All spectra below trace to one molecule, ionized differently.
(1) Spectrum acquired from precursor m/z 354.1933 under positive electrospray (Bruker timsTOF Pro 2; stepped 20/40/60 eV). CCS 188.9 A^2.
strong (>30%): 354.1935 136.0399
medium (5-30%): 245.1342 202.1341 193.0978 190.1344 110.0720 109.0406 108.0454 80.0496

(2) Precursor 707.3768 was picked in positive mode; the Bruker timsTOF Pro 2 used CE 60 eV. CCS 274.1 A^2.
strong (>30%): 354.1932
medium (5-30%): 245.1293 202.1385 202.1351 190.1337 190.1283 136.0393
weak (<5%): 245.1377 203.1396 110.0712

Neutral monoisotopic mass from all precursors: 353.1860 from 354.1933 as [M+H]+, 353.1848 from 707.3768 as [2M+H]+.
Q: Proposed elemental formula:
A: C19H23N5O2
Q: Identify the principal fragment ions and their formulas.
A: from the [M+H]+ precursor, 202.1341 C12H16N3+; 190.1344 C11H16N3+; 136.0399 C7H6NO2+; 108.0454 C6H6NO+; 80.0496 C5H6N+
Q: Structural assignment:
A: n1c(C2CC2)n[nH]c1C1CN(C(=O)c2coc(C3CC3)n2)CC1C1CC1
